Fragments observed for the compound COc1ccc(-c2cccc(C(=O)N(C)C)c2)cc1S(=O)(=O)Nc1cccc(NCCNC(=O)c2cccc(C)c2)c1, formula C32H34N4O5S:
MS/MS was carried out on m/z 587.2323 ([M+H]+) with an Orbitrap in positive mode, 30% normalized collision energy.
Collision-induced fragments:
m/z intensità assegnazione
269.1525 13
162.0912 100 C10H12NO+
134.0837 29 C8H10N2+
121.0760 2 C7H9N2+
119.0491 5 C8H7O+
